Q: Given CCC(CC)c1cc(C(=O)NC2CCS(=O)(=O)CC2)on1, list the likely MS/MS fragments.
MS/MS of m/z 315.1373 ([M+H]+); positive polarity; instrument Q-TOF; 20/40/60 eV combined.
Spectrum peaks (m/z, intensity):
Product m/z:
315.137; 113.035; 133.033; 183.113; 245.059; 166.087; 67.055; 68.013; 165.102; 138.092; 140.108; 217.063
rel_int:
100; 43; 37; 18; 17; 12; 11; 9; 8; 6; 5; 3
label:
C14H23N2O4S+; C4H5N2O2+; C5H9O2S+; C9H15N2O2+; C9H13N2O4S+; C9H12NO2+; C5H7+; C3H2NO+; C9H13N2O+; C8H12NO+; C8H14NO+; -
